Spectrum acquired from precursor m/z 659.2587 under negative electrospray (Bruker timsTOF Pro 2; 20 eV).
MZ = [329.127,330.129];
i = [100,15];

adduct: [2M-H]-
formula: C16H18N4O4
precursor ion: C32H35N8O8-
rdbe: 10
